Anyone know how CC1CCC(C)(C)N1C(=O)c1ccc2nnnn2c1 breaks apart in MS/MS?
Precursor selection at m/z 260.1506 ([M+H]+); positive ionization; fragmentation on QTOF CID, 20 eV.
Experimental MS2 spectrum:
m/z | Int.
:-: | :-:
93.0456 | 0.202
95.0610 | 0.100
95.0860 | 0.326
97.1017 | 0.285
112.1126 | 1.000
119.0245 | 0.160
121.0403 | 0.293
136.0516 | 0.227
138.0925 | 0.071
147.0926 | 0.064
162.0669 | 0.164
204.1507 | 0.120
215.1186 | 0.040
217.1218 | 0.125
232.1448 | 0.850
260.1510 | 0.160
CCS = 162.4
